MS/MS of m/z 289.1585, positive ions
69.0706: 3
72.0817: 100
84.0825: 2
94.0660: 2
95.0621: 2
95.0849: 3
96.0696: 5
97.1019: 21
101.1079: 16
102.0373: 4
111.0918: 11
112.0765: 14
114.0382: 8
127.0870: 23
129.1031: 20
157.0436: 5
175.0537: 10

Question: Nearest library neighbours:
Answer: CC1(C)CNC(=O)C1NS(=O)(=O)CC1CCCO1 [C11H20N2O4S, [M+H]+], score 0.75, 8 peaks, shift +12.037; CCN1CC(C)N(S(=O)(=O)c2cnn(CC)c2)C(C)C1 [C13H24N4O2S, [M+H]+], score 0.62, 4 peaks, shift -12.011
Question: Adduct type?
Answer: [M+H]+
Question: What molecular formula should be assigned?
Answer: C13H24N2O3S
Question: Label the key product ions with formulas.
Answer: 129.1031 C6H13N2O+; 127.0870 C6H11N2O+; 101.1079 C5H13N2+; 97.1019 C7H13+; 72.0817 C4H10N+
Question: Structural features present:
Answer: lactam, sulfonamide
Question: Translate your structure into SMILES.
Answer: CC1(C)CNC(=O)C1NS(=O)(=O)CC1CCCCC1
Question: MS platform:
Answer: Bruker timsTOF Pro 2
Question: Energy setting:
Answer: 40 eV
Question: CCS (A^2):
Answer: 169.3
